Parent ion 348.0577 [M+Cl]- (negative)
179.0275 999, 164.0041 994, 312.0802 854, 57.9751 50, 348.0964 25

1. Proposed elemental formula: C16H15N3O2S
2. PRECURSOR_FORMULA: C16H15ClN3O2S-
3. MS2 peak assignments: 312.0802 C16H14N3O2S-
4. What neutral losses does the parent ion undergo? ClH (hydrogen chloride) to 312.0802
5. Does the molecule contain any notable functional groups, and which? methoxy; urea; benzene ring; thiazole
6. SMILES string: c1ccc(NC(=O)Nc2nc3ccc(OC)cc3s2)cc1C
7. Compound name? 1-(6-methoxy-1,3-benzothiazol-2-yl)-3-(3-methylphenyl)urea
8. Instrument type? Orbitrap ID-X
9. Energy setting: stepped or merged NCE 15/20/60
